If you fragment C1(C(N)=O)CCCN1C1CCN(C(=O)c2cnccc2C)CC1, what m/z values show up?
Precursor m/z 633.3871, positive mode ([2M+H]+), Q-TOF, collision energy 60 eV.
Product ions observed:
110.0956[41] "C7H12N+"
201.1021[7] "C12H13N2O+"
272.1759[100] "C16H22N3O+"
